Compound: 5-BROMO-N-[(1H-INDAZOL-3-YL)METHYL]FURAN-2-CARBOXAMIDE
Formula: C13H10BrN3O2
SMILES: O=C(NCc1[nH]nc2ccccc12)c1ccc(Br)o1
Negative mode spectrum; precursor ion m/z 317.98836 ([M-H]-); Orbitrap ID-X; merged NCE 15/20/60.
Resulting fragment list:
    317.98627[19] (C13H9BrN3O2-)
    187.93490[100] (C5H3BrNO2-)
    117.04545[4] (C7H5N2-)
    78.91840[6] (Br-)
    41.99807[41] (CNO-)
